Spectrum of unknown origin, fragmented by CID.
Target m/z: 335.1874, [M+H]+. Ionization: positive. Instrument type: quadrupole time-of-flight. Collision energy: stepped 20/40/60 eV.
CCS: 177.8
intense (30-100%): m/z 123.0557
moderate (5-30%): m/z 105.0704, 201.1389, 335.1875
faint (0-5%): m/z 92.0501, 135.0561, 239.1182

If [M+H]+ is correct, the neutral compound is 335.1874 - 1.0073 = 334.1801 Da.
31 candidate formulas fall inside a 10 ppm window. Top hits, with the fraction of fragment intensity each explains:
C17H23FN4O2 -1.1 ppm, 99%
C12H24ClFN8 +1.4 ppm, 100%
C20H22N4O +2.3 ppm, 100%
C18H27N2O2P -2.7 ppm, 99%
C10H20F2N10O +3.5 ppm, 100%
Candidate C20H22N4O preferred (+2.3 ppm, RDBE 12); candidates such as C12H24ClFN8 achieve the same coverage only with more heteroatom kinds.
Reading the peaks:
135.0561 C7H7N2O+, loss of C13H16N2
123.0557 C6H7N2O+, loss of C14H16N2
105.0704 C8H9+, loss of C12H14N4O
Pieces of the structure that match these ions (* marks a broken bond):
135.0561 *C(=O)N(*)Cc1ccccn1
123.0557 *C(=O)c1cnn(C)c1C
105.0704 *Cc1cccc(C)c1
Result: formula C20H22N4O, SMILES Cc1cccc(CN(Cc2ccccn2)C(=O)c2cnn(C)c2C)c1
